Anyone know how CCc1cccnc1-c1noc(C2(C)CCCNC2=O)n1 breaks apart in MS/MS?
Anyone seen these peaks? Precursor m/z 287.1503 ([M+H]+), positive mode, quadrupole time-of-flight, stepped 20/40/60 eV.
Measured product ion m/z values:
| m/z | Abundance | ion |
| :--- | :--- | :--- |
| 174.067 | 100 | C9H8N3O+ |
| 148.088 | 76 | C8H10N3+ |
| 131.061 | 46 |  |
| 84.081 | 42 | C5H10N+ |
| 287.150 | 34 | C15H19N4O2+ |
| 104.050 | 20 | C7H6N+ |
| 112.076 | 12 | C6H10NO+ |
| 149.084 | 11 |  |
| 133.064 | 11 |  |
| 106.066 | 8 | C7H8N+ |
| 69.070 | 6 | C5H9+ |
| 78.034 | 4 | C5H4N+ |
| 77.039 | 4 | C6H5+ |
| 114.092 | 3 | C6H12NO+ |
| 159.043 | 3 |  |
| 146.072 | 3 | C8H8N3+ |
